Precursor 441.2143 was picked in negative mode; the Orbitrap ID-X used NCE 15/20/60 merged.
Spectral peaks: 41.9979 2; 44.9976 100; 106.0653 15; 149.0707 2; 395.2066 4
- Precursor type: [M+HCOO]-
- Based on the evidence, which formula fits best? C22H28N4O3
- Determine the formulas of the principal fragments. 44.9976 CHO2-
- Interpret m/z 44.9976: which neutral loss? C22H28N4O3
- Functional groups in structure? tertiary amine, urea, benzene ring, piperazine
- Compound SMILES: Cc1ccc(NC(=O)NCC(c2ccc3c(c2)OCO3)N2CCN(C)CC2)cc1
